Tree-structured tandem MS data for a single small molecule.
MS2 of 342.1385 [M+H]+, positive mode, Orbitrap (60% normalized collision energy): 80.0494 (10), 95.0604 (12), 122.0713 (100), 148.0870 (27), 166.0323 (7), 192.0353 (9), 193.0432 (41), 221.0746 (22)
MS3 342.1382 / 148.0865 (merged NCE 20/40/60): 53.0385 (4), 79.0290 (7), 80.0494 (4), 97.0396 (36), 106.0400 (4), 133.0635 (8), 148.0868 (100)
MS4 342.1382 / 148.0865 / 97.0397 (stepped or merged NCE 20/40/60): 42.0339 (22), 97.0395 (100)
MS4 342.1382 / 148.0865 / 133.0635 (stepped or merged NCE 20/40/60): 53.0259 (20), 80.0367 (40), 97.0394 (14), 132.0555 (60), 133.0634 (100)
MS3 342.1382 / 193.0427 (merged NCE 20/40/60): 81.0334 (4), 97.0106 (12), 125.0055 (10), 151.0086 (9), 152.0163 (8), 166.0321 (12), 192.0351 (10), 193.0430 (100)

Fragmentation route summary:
C17H20N5OS+, minus C9H10N2OS gives C8H10N3+, minus CH3 gives C7H7N3+
C17H20N5OS+, minus C8H11N3 gives C9H9N2OS+
formula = C17H19N5OS
smiles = CCOc1ccc2nc(N3CCN(c4ncccn4)CC3)sc2c1
name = 6-ethoxy-2-[4-(pyrimidin-2-yl)piperazin-1-yl]-1,3-benzothiazole
